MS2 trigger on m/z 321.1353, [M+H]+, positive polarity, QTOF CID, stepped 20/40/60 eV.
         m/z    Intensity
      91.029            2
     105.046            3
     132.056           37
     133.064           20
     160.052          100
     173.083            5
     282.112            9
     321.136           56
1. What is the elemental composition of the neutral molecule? C18H16N4O2
2. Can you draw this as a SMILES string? O=C(c1cnc2c(c1)ncn2C)N(C)c1ccc(OCC#C)cc1
3. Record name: N,3-dimethyl-N-[4-(prop-2-yn-1-yloxy)phenyl]-3H-imidazo[4,5-b]pyridine-6-carboxamide
